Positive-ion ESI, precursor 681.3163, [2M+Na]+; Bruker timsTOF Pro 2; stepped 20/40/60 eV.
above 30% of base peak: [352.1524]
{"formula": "C19H23NO4", "fragments": "352.1524 C19H23NNaO4+"}
